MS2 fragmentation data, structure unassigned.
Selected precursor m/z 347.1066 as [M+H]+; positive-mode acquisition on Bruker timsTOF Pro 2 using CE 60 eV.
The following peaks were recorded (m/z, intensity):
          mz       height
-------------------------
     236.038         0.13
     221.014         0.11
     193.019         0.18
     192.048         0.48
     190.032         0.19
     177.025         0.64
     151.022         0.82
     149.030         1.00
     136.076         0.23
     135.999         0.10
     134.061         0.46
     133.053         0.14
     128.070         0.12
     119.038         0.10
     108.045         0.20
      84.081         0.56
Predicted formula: C17H18N2O4S. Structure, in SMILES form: COc1ccc(-c2ncc(C(=O)N3CCCCC3C(=O)O)s2)cc1.
